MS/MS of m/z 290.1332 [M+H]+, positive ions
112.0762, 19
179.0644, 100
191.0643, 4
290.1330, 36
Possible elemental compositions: C12H17F6N (-2.1 ppm), C7H21ClFN7S (+2.6 ppm), C15H19N3OS (+3.6 ppm), C8H16FN9S (+8.9 ppm), C8H20FN3O7 (-9.0 ppm); 27 CHNOPSFCl formulas within 10 ppm. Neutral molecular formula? C15H19N3OS. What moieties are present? lactam, benzene ring, thiazole. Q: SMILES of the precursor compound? Cc1ccc2sc(NCC3CCCNC3=O)nc2c1C. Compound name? 3-{[(4,5-dimethyl-1,3-benzothiazol-2-yl)amino]methyl}piperidin-2-one. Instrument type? Bruker timsTOF Pro 2. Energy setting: 20 eV.
